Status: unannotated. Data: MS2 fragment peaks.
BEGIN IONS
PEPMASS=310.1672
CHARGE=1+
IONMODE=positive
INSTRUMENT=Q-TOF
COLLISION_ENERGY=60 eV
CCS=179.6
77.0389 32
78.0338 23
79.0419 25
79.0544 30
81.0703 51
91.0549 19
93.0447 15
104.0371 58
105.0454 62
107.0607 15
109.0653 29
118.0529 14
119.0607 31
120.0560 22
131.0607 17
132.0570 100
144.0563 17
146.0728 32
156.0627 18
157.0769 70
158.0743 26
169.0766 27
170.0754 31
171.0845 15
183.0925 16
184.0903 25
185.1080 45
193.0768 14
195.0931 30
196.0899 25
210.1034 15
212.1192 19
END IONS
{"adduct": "[M+H]+", "neutral_mass": "309.1590", "precursor_ion": "C17H20N5O+", "fragments": "185.1080 C12H13N2+; 157.0769 C10H9N2+; 146.0728 C8H8N3+; 132.0570 C7H6N3+; 119.0607 C7H7N2+; 105.0454 C6H5N2+; 104.0371 C6H4N2+; 81.0703 C6H9+", "formula": "C17H19N5O", "rdbe": "11", "groups": "aniline nitrogen; nitrile; pyridine; pyrrolidine", "smiles": "CCc1nnc(C23CCCC2CN(c2cnccc2C#N)C3)o1"}
